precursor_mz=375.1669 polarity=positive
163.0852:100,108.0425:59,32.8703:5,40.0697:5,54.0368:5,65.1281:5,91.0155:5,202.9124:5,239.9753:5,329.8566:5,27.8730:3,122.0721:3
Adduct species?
[M+Na]+
Candidate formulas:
C13H25F5N2O3 (-2.4 ppm), C21H24N2O3 (-2.9 ppm), C14H24N8OS (-4.8 ppm); 46 CHNOPSFCl formulas within 10 ppm
Molecular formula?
C21H24N2O3
Which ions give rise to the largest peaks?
163.0852 C7H12N2NaO+; 108.0425 C4H7NNaO+; 91.0155 C4H4NaO+
Sum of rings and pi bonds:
11
Identify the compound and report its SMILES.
NC(=O)CC1CCN(C(=O)C(Oc2ccccc2)c2ccccc2)CC1
Name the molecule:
2-[1-(2-phenoxy-2-phenylacetyl)piperidin-4-yl]acetamide
Instrument:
Bruker timsTOF Pro 2
Energy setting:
40 eV
Collision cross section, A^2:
186.8
